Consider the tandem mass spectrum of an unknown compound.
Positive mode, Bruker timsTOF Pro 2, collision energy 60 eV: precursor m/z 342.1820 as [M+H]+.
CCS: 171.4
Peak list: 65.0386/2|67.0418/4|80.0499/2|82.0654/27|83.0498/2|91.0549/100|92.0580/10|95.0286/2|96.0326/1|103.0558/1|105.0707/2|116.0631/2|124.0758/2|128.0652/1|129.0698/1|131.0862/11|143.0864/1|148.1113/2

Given [M+H]+, one obtains M = 342.1820 - 1.0073 = 341.1747 Da.
Against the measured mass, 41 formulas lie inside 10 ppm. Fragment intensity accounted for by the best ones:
C12H23N9OS +0.3 ppm, 100%
C16H24FN3O4 -1.1 ppm, 100%
C19H23N3O3 +2.3 ppm, 98%
Tied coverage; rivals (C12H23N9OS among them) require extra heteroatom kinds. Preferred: C19H23N3O3, +2.3 ppm, RDBE 10.
The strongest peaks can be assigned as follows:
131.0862 C10H11+, loss of C9H13N3O3
91.0549 C7H7+, loss of C12H17N3O3; benzyl/tropylium
82.0654 C5H8N+, loss of C14H16N2O3
67.0418 C4H5N+, loss of C15H19N2O3
Fragment-to-structure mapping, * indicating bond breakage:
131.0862 *C(*)(C)CCc1ccccc1
91.0549 *Cc1ccccc1
Answer: C19H23N3O3, Cc1noc(C)c1CCN1C(=O)NC(C)(CCc2ccccc2)C1=O
